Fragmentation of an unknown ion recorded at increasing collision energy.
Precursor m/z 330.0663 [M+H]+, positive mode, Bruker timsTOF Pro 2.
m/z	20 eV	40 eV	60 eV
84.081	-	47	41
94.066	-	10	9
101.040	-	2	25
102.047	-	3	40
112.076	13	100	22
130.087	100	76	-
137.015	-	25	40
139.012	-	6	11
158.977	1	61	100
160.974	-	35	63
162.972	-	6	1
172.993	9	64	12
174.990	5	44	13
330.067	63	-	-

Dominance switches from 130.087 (C6H12NO2+) to 158.977 (C7H5Cl2+) across the collision energy range.
{"fragments": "172.993 C8H7Cl2+; 158.977 C7H5Cl2+; 137.015 C8H6Cl+; 130.087 C6H12NO2+; 112.076 C6H10NO+; 102.047 C8H6+; 101.040 C8H5+; 84.081 C5H10N+", "formula": "C15H17Cl2NO3", "smiles": "O=C(O)C1CCN(C(=O)CCc2ccc(Cl)cc2Cl)CC1"}
